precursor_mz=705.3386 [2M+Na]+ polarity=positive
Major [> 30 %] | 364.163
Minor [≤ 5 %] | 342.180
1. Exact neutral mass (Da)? 341.1739
2. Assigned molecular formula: C19H23N3O3
3. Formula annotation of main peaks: 364.163 C19H23N3NaO3+
4. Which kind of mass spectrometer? Bruker timsTOF Pro 2
5. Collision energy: 20 eV
6. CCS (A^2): 244.8
